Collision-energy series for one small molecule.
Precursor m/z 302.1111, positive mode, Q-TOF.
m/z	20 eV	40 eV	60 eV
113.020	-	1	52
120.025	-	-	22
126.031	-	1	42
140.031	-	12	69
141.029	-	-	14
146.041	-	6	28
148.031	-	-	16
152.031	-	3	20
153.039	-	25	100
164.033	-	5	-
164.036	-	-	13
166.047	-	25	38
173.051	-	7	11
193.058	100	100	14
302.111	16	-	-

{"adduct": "[M+H]+", "fragments": "193.058 C10H7F2N2+, 173.051 C10H6FN2+, 146.041 C9H5FN+, 113.020 C6H3F2+", "formula": "C16H13F2N3O", "smiles": "Cc1ccn(Cc2ccn(-c3ccc(F)cc3F)n2)c(=O)c1"}
